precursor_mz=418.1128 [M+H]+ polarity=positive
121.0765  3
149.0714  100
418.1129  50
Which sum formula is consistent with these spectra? C20H24BrN3O2
Assign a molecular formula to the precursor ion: C20H25BrN3O2+
Identify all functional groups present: amide, benzene ring, pyrazole, aryl bromide
Propose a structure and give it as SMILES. Cn1cc(C(=O)NCC2(c3ccc(Br)cc3)CCOCC2)c(C2CC2)n1
Which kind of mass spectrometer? Bruker timsTOF Pro 2
Energy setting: 20 eV
Collision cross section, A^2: 192.9
